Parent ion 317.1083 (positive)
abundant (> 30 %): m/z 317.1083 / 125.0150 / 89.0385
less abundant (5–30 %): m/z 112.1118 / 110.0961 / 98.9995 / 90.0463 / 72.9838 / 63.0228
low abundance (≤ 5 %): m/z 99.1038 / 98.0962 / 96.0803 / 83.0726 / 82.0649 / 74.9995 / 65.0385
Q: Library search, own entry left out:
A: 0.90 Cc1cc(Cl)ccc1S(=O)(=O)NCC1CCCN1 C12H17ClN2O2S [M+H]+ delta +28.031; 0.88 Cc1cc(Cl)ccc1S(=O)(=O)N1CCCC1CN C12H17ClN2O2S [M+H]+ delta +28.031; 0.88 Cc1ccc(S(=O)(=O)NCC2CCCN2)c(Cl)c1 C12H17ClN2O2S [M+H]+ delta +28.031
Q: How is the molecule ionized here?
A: [M+H]+
Q: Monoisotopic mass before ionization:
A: 316.1012
Q: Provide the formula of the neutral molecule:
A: C14H21ClN2O2S
Q: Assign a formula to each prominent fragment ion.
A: 125.0150 C7H6Cl+; 112.1118 C7H14N+; 89.0385 C7H5+
Q: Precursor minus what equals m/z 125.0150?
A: C7H16N2O2S
Q: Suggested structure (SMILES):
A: CN1CCC(CNS(=O)(=O)Cc2ccccc2Cl)CC1
Q: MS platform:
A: Orbitrap ID-X, MSn scans merged into one pseudo-MS2
Q: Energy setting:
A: stepped or merged NCE 20/40/45/60
